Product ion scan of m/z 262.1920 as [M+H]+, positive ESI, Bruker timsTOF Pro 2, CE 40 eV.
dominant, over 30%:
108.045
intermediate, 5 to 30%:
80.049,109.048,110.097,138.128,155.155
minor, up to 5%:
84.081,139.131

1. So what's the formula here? C15H23N3O
2. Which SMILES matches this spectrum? Cc1c[nH]cc1C(=O)NC1CCN(C2CCC2)CC1
